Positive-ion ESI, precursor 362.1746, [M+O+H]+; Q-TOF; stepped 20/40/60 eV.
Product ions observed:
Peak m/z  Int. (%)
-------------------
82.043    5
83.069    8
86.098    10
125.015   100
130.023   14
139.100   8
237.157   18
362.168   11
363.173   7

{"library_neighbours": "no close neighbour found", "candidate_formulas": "C18H24ClN5 (+1.1 ppm), C14H25FN5O2P (-1.7 ppm), C16H20FN7O (+3.1 ppm), C13H30ClFN3O2P (-7.0 ppm); 47 CHNOPSFCl formulas within 10 ppm", "formula": "C18H24ClN5", "smiles": "Clc1ccc(CN2CCC(NC3CCc4ncnn4C3)CC2)cc1"}
